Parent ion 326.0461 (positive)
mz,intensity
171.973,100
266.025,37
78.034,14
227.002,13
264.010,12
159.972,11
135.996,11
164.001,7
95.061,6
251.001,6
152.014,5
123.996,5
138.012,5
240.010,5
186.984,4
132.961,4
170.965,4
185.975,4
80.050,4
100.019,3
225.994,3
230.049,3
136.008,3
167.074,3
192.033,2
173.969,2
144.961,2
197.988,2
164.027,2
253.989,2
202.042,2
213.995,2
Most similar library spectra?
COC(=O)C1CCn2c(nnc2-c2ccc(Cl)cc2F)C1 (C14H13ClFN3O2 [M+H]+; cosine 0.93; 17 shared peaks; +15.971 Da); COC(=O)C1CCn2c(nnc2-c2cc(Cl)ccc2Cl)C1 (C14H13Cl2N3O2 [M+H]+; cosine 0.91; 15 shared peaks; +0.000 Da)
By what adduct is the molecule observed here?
[M+H]+
Elemental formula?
C14H13Cl2N3O2
Key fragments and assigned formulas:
266.025 C12H10Cl2N3+, 264.010 C12H8Cl2N3+, 240.010 C10H8Cl2N3+, 225.994 C9H6Cl2N3+
Structure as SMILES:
COC(=O)C1CCn2c(nnc2-c2ccc(Cl)cc2Cl)C1
MS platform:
Bruker timsTOF Pro 2
Which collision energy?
60 eV
CCS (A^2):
169.8
